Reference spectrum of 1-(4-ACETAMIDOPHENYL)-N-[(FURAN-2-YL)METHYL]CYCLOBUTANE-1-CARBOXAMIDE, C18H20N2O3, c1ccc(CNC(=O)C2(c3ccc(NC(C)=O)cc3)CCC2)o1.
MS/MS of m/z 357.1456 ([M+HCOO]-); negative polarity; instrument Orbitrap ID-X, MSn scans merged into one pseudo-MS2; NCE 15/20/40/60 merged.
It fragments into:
41.9984 Th, 8
44.9977 Th, 48
118.0663 Th, 38
158.0611 Th, 3
159.0564 Th, 3
160.0767 Th, 35
187.0511 Th, 5
187.0875 Th, 2
188.0716 Th, 6
188.1080 Th, 8
202.0748 Th, 6
203.0825 Th, 8
283.1086 Th, 45
311.1399 Th, 100
